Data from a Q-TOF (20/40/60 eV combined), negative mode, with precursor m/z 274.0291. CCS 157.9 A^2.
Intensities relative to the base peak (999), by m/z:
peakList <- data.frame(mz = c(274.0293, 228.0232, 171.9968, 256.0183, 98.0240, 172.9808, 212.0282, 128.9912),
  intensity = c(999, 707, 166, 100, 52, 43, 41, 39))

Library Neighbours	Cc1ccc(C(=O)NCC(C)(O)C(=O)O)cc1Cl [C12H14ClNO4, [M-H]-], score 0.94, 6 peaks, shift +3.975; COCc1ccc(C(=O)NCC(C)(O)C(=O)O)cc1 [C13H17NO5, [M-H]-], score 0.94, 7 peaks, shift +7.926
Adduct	[M-H]-
Formula	C11H11ClFNO4
Fragments	256.0183 C11H8ClFNO3-; 228.0232 C10H8ClFNO2-; 212.0282 C10H8ClFNO-; 171.9968 C7H4ClFNO-; 128.9912 C6H3ClF-; 98.0240 C4H4NO2-
Rdbe	6
Groups	carboxylic acid, amide, alcohol, benzene ring, aryl fluoride, aryl chloride
Smiles	CC(O)(CNC(=O)c1ccc(F)c(Cl)c1)C(=O)O
